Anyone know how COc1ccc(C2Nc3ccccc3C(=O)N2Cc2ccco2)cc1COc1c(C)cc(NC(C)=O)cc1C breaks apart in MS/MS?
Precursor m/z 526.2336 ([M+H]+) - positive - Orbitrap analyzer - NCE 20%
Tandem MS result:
strong (>30%): 347.1389 348.1469 526.2336
medium (5-30%): 81.0331 120.0439 147.0546 200.0698 250.0862 251.0940 267.1129 268.1208 318.1121 429.1812
weak (<5%): 266.1049 330.1132 407.1968
